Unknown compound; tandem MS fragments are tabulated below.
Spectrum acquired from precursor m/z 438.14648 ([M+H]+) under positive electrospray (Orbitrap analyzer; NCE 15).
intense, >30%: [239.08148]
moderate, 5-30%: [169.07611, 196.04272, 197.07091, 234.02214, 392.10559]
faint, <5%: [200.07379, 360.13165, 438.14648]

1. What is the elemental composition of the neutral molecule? C23H23N3O4S
2. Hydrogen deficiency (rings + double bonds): 14
3. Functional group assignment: ester; amide; lactam; aniline nitrogen; benzene ring; thiophene
4. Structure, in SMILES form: CCOC(=O)c1c(NC(=O)CC2Nc3cccc4cccc(c34)NC2=O)sc(C)c1C
